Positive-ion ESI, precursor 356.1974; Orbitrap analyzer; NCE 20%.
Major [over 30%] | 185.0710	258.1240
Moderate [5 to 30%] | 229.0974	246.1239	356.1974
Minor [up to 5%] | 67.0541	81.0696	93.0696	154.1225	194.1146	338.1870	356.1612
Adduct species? [M+H]+. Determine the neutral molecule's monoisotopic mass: 355.1896. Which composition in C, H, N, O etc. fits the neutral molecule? C20H25N3O3. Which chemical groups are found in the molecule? amide, benzene ring, pyrazole. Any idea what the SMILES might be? Cc1cc(C(=O)N2CCOC3(CCOCC3)CC2)ccc1-n1cccn1.
